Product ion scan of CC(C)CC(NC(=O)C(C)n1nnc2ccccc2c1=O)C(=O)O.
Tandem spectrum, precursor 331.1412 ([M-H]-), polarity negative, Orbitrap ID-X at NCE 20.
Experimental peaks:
high: 146.060,156.065,174.055,259.143
mid: 41.998 [CNO-],82.065 [C5H8N-],84.081 [C5H10N-],113.060 [C6H9O2-],120.045 [C7H6NO-],130.086 [C6H12NO2-],144.044,146.035 [C7H4N3O-],181.097,191.081,199.107,331.139 [C16H19N4O4-]
